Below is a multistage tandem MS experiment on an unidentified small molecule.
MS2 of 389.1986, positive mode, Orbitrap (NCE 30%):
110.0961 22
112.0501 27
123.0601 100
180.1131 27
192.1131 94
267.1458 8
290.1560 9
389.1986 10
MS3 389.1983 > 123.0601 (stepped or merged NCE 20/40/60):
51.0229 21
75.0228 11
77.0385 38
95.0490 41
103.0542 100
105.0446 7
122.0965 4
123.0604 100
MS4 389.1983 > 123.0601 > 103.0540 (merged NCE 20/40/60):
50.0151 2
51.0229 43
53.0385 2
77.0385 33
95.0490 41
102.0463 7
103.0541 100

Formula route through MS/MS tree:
C20H26FN4O3+ -(C12H18N4O3)-> C8H8F+ -(FH)-> C8H7+
1. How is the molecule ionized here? [M+H]+
2. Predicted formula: C20H25FN4O3
3. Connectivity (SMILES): Cn1c(C2C(C3CC3)CCN2C(=O)COCCc2cccc(F)c2)n[nH]c1=O
